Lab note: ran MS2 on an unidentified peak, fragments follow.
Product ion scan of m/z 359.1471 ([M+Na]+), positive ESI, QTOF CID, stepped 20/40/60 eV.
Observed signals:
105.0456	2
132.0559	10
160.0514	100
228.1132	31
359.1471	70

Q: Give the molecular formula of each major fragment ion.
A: 228.1132 C13H14N3O+; 160.0514 C8H6N3O+; 132.0559 C7H6N3+
Q: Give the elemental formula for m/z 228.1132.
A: C13H14N3O+
Q: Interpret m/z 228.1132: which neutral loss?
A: C6H6NNaO
Q: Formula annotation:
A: C19H20N4O2
Q: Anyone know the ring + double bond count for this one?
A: 12
Q: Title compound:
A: N-(1-cyclopentyl-1H-1,3-benzodiazol-2-yl)-5-cyclopropyl-1,2-oxazole-3-carboxamide
Q: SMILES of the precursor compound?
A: c1cccc2c1nc(NC(=O)c1cc(C3CC3)on1)n2C1CCCC1
